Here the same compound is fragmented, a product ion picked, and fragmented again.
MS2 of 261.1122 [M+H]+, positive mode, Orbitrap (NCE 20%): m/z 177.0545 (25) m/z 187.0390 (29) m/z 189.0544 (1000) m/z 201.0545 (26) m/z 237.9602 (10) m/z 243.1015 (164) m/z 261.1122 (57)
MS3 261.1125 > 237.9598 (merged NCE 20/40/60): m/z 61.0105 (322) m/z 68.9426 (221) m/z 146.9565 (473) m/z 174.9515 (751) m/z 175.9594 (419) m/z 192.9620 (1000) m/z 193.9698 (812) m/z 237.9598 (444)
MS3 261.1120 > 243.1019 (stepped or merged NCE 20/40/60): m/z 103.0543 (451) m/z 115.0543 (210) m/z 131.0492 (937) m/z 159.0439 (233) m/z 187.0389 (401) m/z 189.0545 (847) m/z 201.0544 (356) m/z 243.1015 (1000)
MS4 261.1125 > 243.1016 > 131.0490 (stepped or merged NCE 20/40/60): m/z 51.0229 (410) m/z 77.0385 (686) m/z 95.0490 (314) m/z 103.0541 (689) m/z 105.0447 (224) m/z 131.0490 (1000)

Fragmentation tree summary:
C15H17O4+ -(H2O)-> C15H15O3+ -(C6H8O2)-> C9H7O+
{"formula": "C15H16O4", "name": "Isomeranzin", "smiles": "COc1ccc2ccc(=O)oc2c1CC(=O)C(C)C", "reported_from": "Murraya paniculata, Triphasia trifolia and others"}
